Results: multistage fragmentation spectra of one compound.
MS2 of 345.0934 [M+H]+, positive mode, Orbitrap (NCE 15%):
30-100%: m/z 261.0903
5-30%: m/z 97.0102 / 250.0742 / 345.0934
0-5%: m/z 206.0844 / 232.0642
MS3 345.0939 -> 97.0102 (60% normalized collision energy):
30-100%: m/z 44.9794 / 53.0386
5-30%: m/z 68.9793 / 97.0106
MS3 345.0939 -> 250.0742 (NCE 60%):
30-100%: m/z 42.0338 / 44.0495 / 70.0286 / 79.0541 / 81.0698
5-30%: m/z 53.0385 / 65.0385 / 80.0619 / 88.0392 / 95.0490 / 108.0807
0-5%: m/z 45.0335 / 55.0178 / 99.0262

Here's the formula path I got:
C14H21N2O4S2+ -(C9H16N2O4S)-> C5H5S+
Q: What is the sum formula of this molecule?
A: C14H20N2O4S2
Q: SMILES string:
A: O=C(NCc1cccs1)N1CCOC2(CCS(=O)(=O)CC2)C1
